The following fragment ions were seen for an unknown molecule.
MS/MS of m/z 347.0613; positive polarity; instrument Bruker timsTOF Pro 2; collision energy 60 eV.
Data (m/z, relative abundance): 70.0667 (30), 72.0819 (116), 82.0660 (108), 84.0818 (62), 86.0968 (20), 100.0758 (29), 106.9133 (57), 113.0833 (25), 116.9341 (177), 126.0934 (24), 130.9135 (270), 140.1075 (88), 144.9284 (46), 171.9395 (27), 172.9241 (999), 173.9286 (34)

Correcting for [M+H]+, the parent compound comes out at 347.0613 - 1.0073 = 346.0540 Da.
The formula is C13H19BrN2O4 (+3.5 ppm, RDBE 5).
Fragments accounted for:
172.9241 C5H2BrO2+, loss of C8H18N2O2
144.9284 C4H2BrO+, loss of C9H18N2O3
140.1075 C8H14NO+, loss of C5H6BrNO3
116.9341 C3H2Br+, loss of C10H18N2O4
84.0818 C5H10N+, loss of C8H10BrNO4
82.0660 C5H8N+, loss of C8H12BrNO4
72.0819 C4H10N+, loss of C9H10BrNO4
70.0667 C4H8N+, loss of C9H12BrNO4
Bond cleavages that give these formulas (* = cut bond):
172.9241 *C(=O)c1ccoc1Br
144.9284 *c1ccoc1Br
140.1075 *CC1(C*)COCC(C)N1C
72.0819 *CC(C)N(*)C
The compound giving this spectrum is 2-bromo-N-{[(3S,5R)-3-(hydroxymethyl)-4,5-dimethylmorpholin-3-yl]methyl}furan-3-carboxamide, C13H19BrN2O4, SMILES CC1COCC(CO)(CNC(=O)c2ccoc2Br)N1C.
The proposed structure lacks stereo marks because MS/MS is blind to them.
